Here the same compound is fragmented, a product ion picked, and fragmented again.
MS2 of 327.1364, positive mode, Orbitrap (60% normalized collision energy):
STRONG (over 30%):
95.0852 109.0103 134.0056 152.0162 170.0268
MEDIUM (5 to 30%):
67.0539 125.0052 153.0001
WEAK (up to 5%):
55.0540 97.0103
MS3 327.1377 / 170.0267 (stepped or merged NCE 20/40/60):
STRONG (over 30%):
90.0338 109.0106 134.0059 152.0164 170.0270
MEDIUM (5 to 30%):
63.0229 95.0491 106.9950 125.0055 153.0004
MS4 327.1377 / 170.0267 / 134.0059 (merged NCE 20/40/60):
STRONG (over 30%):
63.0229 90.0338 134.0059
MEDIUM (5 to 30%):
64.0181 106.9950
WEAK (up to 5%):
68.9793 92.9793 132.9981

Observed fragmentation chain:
C15H23N2O4S+, minus C8H15NO2 gives C7H8NO2S+, minus H4O2 gives C7H4NS+
adduct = [M+H]+
formula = C15H22N2O4S
smiles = NS(=O)(=O)c1ccccc1CNC(=O)C(O)C1CCCCC1
